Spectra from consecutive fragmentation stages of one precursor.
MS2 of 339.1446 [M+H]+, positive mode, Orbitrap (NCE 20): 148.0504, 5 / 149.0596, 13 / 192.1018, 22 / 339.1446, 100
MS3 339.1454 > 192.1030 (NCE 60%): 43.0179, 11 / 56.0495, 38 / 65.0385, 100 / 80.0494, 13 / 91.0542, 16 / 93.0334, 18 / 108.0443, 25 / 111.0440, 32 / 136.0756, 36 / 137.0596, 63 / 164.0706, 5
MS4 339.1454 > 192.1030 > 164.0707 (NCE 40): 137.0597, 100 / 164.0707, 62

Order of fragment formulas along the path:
C18H19N4O3+ -(C7H5N3O)-> C11H14NO2+ -(C2H4)-> C9H10NO2+
formula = C18H18N4O3
smiles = CCN(Cc1ccc2c(c1)OCCO2)C(=O)c1cnc2nc[nH]c2c1
